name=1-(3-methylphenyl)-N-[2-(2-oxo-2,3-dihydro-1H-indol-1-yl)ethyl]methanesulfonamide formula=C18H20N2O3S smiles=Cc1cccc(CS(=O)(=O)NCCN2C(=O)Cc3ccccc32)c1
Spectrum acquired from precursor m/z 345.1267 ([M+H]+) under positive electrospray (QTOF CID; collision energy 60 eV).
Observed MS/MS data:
masses <- c(101.0140, 105.0700, 112.0902, 119.0628, 150.0672, 162.0648, 162.0699, 168.1492)
heights <- c(8, 38, 35, 69, 76, 100, 97, 19)
ann <- c(NA, "C8H9+", NA, NA, NA, NA, NA, NA)
Collision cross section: 246.4
